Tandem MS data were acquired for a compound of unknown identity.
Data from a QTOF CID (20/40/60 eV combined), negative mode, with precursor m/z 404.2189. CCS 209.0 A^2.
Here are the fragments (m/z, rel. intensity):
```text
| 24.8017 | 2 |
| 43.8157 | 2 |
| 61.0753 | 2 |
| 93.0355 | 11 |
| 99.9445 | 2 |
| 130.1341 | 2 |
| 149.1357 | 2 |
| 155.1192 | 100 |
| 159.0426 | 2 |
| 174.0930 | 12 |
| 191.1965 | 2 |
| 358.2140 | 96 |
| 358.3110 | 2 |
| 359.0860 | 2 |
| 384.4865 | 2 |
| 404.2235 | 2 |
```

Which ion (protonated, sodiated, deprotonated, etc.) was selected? [M+HCOO]-. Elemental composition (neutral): C20H29N3O3. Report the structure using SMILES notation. CCOc1ccc(C2CC2NC(=O)N2CCC(CC(=O)NC)CC2)cc1.
